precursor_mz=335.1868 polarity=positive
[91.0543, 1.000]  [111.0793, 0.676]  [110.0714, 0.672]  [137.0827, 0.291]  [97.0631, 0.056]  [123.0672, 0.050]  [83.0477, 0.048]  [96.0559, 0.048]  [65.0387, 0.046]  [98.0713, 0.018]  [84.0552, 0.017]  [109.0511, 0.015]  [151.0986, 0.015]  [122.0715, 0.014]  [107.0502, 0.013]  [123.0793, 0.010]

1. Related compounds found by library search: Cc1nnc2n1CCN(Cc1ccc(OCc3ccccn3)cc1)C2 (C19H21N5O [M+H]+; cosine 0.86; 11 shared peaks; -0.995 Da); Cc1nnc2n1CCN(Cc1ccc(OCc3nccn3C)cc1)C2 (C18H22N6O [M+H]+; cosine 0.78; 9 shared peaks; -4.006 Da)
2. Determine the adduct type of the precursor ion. [M+H]+
3. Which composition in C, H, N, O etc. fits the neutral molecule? C20H22N4O
4. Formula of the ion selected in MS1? C20H23N4O+
5. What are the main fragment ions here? 137.0827 C6H9N4+; 123.0672 C5H7N4+; 110.0714 C5H8N3+; 96.0559 C4H6N3+; 91.0543 C7H7+; 65.0387 C5H5+
6. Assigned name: 7-{[4-(benzyloxy)phenyl]methyl}-3-methyl-5H,6H,7H,8H-[1,2,4]triazolo[4,3-a]pyrazine
7. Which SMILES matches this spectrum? Cc1nnc2n1CCN(Cc1ccc(OCc3ccccc3)cc1)C2
8. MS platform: Bruker timsTOF Pro 2
9. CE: 60 eV
10. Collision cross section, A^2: 169.9
